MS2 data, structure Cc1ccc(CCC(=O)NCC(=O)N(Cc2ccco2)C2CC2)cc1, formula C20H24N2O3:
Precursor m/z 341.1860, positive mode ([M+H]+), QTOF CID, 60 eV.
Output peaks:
strong (>30%): 81.0336 [C5H5O+]
medium (5-30%): 105.0699 [C8H9+] 119.0856 [C9H11+]
weak (<5%): 91.0543 [C7H7+] 147.0809 [C10H11O+]
